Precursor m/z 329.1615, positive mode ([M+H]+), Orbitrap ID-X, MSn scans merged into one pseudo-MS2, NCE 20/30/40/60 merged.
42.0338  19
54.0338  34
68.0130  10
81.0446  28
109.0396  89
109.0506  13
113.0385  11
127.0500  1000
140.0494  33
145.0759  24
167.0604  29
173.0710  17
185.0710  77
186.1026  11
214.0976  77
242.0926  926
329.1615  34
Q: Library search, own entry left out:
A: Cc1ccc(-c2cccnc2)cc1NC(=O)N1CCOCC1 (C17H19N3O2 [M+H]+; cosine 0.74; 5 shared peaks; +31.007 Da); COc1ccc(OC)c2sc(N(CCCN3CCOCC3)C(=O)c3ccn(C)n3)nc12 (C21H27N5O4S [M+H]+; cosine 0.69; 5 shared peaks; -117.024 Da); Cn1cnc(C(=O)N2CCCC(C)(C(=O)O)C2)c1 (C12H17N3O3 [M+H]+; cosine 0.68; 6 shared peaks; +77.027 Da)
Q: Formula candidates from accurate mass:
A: C11H26Cl2N6O (-0.9 ppm), C17H20N4O3 (+2.1 ppm), C15H25N2O4P (-3.0 ppm); 21 CHNOPSFCl formulas within 5 ppm
Q: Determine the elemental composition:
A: C17H20N4O3
Q: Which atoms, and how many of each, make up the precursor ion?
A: C17H21N4O3+
Q: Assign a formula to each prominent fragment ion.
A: 242.0926 C13H12N3O2+; 214.0976 C12H12N3O+; 109.0396 C5H5N2O+
Q: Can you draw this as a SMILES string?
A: Cc1ccc(NC(=O)c2cn(C)cn2)cc1C(=O)N1CCOCC1
